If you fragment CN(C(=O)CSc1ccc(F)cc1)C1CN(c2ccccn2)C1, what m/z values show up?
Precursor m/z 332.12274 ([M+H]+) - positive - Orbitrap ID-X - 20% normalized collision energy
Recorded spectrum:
332.12235=100 = C17H19FN3OS+, 133.07581=24 = C8H9N2+, 205.12085=4 = C11H15N3O+, 164.11814=3 = C9H14N3+
